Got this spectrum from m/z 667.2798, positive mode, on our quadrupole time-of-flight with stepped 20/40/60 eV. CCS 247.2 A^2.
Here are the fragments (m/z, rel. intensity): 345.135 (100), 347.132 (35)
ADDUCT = [2M+Na]+
NEUTRAL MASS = 322.1448
FORMULA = C17H23ClN2O2
